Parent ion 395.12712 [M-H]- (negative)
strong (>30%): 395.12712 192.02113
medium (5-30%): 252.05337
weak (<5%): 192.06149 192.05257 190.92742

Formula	C21H21ClN4O2
Fragments	252.05337 C11H11ClN3O2-
Smiles	Clc1ccc(N2CC(NC(=O)NCc3ccc4[nH]c(C)cc4c3)CC2=O)cc1
Instrument	Orbitrap ID-X
Collision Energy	NCE 20
